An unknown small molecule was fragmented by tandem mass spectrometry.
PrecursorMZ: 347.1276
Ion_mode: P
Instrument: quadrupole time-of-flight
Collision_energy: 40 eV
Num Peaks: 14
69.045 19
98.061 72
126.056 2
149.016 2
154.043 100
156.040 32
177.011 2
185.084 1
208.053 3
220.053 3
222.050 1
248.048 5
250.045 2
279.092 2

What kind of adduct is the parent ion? [M+H]+. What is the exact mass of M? 346.1197. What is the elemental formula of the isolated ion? C17H20ClN4O2+. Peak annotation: 154.043 C8H9ClN+, 98.061 C5H8NO+, 69.045 C3H5N2+. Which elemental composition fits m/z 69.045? C3H5N2+. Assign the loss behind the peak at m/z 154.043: C9H11N3O2. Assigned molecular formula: C17H19ClN4O2. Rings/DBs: 10. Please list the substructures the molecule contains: amide; lactam; benzene ring; imidazole; aryl chloride. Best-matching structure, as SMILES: N1(C)C(=O)CC(C(=O)NCCn2ccnc2)C1c1cccc(Cl)c1.
